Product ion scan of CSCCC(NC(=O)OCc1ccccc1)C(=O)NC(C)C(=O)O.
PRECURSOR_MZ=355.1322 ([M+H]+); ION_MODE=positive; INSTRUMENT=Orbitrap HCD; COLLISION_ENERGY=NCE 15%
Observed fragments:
- 311.1423 -> 4.7 (C15H23N2O3S+)
- 217.0817 -> 100.0 (C8H13N2O5+)
- 194.0997 -> 2.5 (C11H16NS+)
- 173.0921 -> 12.1 (C7H13N2O3+)
- 171.0765 -> 3.9 (C7H11N2O3+)
- 104.0528 -> 2.3 (C4H10NS+)
- 91.0541 -> 17.0 (C7H7+)
